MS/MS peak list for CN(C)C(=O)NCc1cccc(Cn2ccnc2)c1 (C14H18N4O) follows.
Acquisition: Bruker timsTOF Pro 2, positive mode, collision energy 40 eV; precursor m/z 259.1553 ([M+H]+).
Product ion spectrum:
#1 72.0452,1.00
#2 105.0705,0.50
#3 146.0609,0.38
#4 91.0549,0.06
#5 103.0551,0.05
#6 79.0551,0.05
#7 77.0396,0.04
#8 118.0657,0.03
#9 148.1137,0.02
#10 171.0927,0.02
#11 144.0820,0.02
#12 117.0574,0.02
